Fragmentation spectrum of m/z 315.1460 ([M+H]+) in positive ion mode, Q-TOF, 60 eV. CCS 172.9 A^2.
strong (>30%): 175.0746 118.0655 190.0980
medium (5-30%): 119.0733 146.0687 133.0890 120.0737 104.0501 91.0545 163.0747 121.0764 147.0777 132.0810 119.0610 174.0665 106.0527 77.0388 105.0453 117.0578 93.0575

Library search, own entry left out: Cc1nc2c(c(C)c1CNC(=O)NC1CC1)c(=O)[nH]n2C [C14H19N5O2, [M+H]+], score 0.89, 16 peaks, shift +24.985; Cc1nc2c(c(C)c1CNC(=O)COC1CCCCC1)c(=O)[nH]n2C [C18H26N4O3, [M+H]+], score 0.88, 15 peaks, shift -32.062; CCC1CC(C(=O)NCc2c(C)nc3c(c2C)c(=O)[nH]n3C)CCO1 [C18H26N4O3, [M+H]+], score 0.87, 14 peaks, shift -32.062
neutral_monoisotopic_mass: 314.1379
Molecular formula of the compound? C16H18N4O3
Which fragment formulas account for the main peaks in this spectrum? 190.0980 C10H12N3O+; 174.0665 C9H8N3O+; 93.0575 C6H7N+
Which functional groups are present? amide, pyridine, furan, pyrazole
Suggested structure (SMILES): Cc1nc2c(c(C)c1CNC(=O)Cc1ccco1)c(=O)[nH]n2C
